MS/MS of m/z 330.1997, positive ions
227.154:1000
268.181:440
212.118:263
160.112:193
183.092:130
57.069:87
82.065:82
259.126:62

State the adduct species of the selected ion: [M+H]+
Candidate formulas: C19H27N3S (-0.4 ppm), C16H28FN3OS (-3.9 ppm), C10H27N5O7 (+4.2 ppm); 13 CHNOPSFCl formulas within 5 ppm
State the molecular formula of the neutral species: C19H27N3S
Which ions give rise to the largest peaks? 268.181 C17H22N3+, 227.154 C15H19N2+, 212.118 C13H14N3+, 183.092 C12H11N2+, 160.112 C11H14N+
Any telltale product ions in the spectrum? 57.069 = butyl cation
Anyone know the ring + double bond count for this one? 8
Structure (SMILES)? CCSC1=NC2(CCNCC2)N=C1c1ccc(C(C)(C)C)cc1
Which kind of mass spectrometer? Orbitrap ID-X
Energy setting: NCE 60%
